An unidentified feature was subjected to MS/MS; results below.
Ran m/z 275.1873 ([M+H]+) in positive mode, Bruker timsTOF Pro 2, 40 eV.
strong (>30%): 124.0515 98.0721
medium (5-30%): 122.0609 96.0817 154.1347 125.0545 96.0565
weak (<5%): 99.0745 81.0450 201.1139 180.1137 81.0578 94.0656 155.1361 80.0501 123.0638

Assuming [M+H]+, what neutral mass results? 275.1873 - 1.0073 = 274.1800 Da.
Neutral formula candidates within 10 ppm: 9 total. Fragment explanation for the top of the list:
C12H23FN4O2 -1.8 ppm, 93%
C15H22N4O +2.4 ppm, 94%
C13H27N2O2P -3.6 ppm, 89%
Best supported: C15H22N4O, mass error +2.4 ppm, RDBE 7.
MS2 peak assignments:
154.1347 C8H16N3+, loss of C7H7NO
124.0515 C5H6N3O+, loss of C10H17N
122.0609 C7H8NO+, loss of C8H15N3
98.0721 C4H8N3+, loss of C11H15NO
96.0817 C6H10N+, loss of C9H13N3O
The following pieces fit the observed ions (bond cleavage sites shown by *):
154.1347 *Nc1cc(C)n(C(C)CC)n1
124.0515 *C(=O)Nc1cc(C)n(*)n1
122.0609 *C(=O)c1[nH]c(C)cc1C
98.0721 *Nc1cc(C)n(*)n1
Hence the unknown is CCC(C)n1nc(NC(=O)c2[nH]c(C)cc2C)cc1C, corresponding to C15H22N4O.
